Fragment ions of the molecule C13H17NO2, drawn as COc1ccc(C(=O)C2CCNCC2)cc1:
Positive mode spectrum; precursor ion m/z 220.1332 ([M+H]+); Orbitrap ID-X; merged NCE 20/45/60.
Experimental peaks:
80.049	166
84.081	90
94.065	59
112.076	78
121.065	104
135.044	164
135.080	65
158.072	95
173.096	58
202.123	158
203.107	36
220.134	999
